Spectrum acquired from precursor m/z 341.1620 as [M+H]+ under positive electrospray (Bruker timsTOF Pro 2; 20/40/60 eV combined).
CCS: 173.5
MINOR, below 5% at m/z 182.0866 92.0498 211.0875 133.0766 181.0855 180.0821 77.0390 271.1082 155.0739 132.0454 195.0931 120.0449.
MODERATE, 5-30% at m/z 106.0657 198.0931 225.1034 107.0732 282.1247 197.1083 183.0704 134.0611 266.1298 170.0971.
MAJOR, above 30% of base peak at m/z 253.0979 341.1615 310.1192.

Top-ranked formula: C18H20N4O3. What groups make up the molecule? amide; benzene ring; pyridine. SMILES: c1(C)ccc(CC(=O)Nc2cccc(C(=O)NCC(=O)NC)c2)cn1.
